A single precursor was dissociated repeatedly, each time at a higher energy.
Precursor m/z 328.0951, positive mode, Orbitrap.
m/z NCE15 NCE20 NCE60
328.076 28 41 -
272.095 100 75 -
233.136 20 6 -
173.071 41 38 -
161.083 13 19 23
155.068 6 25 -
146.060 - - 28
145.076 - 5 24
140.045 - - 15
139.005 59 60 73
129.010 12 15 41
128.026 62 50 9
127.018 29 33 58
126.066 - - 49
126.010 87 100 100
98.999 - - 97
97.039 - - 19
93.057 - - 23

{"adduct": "[M+H]+", "fragments": "146.060 C9H8NO+", "formula": "C16H14ClN5O", "smiles": "Cc1cccc(NC(=O)c2nnn(-c3ccc(Cl)cc3)n2)c1C"}
